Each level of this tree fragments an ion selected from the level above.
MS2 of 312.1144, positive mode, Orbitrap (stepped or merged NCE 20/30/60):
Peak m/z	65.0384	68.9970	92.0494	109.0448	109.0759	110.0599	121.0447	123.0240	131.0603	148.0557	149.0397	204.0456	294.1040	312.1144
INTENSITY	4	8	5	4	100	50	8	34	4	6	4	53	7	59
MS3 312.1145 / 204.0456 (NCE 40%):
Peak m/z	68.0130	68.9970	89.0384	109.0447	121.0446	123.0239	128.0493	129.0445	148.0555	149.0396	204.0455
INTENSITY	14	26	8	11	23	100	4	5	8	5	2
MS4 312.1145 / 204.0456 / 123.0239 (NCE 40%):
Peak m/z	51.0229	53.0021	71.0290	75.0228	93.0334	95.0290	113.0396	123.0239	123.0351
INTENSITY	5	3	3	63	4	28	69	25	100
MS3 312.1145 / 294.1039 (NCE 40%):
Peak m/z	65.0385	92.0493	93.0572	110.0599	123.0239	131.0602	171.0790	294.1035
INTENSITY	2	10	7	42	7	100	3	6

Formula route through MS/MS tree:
C17H15FN3O2+, minus C6H8N2 gives C11H7FNO2+
C17H15FN3O2+, minus H2O gives C17H13FN3O+
Precursor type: [M+H]+. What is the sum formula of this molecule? C17H14FN3O2. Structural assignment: O=C(Cc1cc(-c2ccccc2F)on1)NCc1ccccn1.
